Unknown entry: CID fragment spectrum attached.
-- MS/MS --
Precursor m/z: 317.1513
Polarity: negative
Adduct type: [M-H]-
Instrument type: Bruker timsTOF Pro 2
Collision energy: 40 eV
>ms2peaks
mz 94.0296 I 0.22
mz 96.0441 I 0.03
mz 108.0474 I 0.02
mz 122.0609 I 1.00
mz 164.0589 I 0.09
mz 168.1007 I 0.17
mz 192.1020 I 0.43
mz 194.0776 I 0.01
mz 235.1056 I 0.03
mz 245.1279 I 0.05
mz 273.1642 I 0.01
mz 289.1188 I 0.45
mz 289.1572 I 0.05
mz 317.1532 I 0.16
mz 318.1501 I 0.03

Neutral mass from [M-H]-: 317.1513 + 1.0073 = 318.1586 Da.
The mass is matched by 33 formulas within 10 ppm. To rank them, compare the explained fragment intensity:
C17H22N2O4 +1.9 ppm, 97%
C12H23ClN6O2 +4.6 ppm, 97%
C11H23N6O3P +5.2 ppm, 97%
C10H22N8O2S -0.2 ppm, 96%
Coverage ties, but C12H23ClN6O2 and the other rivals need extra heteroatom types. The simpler C17H22N2O4 is right (+1.9 ppm; RDBE 8).
Diagnostic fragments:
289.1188 C15H17N2O4-, loss of ethylene (C2H4)
245.1279 C14H17N2O2-, loss of C3H4O2
164.0589 C8H8N2O2-, loss of C9H13O2
122.0609 C7H8NO-, loss of C10H13NO3
94.0296 C5H4NO-, loss of C12H17NO3
Parts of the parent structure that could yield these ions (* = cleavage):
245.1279 *C1CCC(*)CN(C(=O)c2coc(C3CCC3)n2)C1
164.0589 *N(*)C(=O)c1coc(C2CCC2)n1
122.0609 *c1coc(C2CCC2)n1
Best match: 3-(2-cyclobutyl-1,3-oxazole-4-carbonyl)-3-azabicyclo[3.2.2]nonane-6-carboxylic acid (C17H22N2O4), SMILES O=C(O)C1CC2CCC1CN(C(=O)c1coc(C3CCC3)n1)C2
